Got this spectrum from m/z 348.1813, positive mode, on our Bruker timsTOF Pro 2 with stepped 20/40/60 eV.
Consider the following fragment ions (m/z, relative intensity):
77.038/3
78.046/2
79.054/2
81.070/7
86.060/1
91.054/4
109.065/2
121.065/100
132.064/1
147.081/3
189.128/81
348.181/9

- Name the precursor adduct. [M+H]+
- Molecular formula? C19H25NO5
- Write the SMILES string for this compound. O=C(O)C1CN(C(=O)C2(c3ccc(OC)cc3)CCCCC2)CCO1
